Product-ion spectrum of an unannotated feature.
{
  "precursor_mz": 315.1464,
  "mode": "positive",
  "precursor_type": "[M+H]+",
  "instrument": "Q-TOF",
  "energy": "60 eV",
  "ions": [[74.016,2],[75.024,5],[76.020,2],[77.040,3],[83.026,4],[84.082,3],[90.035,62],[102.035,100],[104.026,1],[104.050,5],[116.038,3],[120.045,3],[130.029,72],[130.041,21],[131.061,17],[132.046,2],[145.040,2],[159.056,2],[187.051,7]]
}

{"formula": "C16H18N4O3", "smiles": "Cc1noc(-c2ccccc2C(=O)NC2CCCCNC2=O)n1"}
